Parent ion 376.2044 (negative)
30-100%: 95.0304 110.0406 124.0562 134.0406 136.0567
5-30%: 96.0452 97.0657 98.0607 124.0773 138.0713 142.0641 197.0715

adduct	[M-H]-
neutral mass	377.2115
candidate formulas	C12H30ClF2N7O2 (-0.2 ppm), C20H28FN3O3 (+0.5 ppm), C15H31F4N3OS (-1.9 ppm), C15H28F5N3O2 (+4.0 ppm); 43 CHNOPSFCl formulas within 10 ppm
formula	C20H28FN3O3
fragments	138.0713 C8H9FN-; 136.0567 C8H7FN-; 134.0406 C8H5FN-; 124.0773 C7H10NO-; 124.0562 C7H7FN-; 110.0406 C6H5FN-; 96.0452 C5H6NO-; 95.0304 C6H4F-
groups	carboxylic acid, amide, tertiary amine, aniline nitrogen, benzene ring, piperazine, aryl fluoride
smiles	CCN1CCN(c2ccc(F)cc2C(C)NC(=O)C2(C(=O)O)CCC2)CC1
instrument	Bruker timsTOF Pro 2
collision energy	60 eV
ccs	195.3
